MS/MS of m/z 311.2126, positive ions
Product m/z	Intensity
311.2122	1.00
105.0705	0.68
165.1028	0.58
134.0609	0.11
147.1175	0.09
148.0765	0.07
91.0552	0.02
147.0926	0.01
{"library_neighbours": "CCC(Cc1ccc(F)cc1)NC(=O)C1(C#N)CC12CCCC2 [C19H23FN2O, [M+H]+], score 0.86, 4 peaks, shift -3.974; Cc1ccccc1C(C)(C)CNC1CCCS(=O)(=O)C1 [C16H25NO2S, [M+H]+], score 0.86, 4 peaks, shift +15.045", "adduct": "[M+H]+", "formula": "C20H26N2O", "smiles": "CCC(Cc1ccc(C)cc1)N(C)C(=O)c1ccc(CN)cc1", "instrument": "Bruker timsTOF Pro 2", "collision_energy": "20 eV", "ccs": "174.6"}
